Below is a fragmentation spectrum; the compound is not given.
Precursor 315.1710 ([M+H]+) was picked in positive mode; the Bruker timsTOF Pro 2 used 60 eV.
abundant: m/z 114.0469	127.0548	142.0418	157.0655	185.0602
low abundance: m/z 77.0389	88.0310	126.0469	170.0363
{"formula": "C18H22N2O3", "smiles": "COc1ccc(C(=O)NCC2(N)CCOCC2)c2ccccc12"}
